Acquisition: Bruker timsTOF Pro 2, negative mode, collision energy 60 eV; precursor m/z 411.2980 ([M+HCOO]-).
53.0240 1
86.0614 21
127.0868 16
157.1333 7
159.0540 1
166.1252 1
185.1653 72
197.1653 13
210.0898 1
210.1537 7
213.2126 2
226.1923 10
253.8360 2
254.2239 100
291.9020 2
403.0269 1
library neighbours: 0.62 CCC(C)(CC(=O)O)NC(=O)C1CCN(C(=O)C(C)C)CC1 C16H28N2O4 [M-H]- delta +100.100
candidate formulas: C20H38N4O2 (+0.9 ppm), C15H39ClN8 (+3.2 ppm), C13H35FN10O (+5.1 ppm), C18H37F3N4 (+7.5 ppm); 8 CHNOPSFCl formulas within 10 ppm
formula: C20H38N4O2
precursor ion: C21H39N4O4-
fragments: 254.2239 C14H28N3O-; 226.1923 C12H24N3O-; 197.1653 C11H21N2O-; 185.1653 C10H21N2O-; 157.1333 C8H17N2O-; 127.0868 C6H11N2O-; 86.0614 C4H8NO-
smiles: CCCN(CC)CC(C)NC(=O)C1CCCN(C(=O)NC2CCCC2)C1
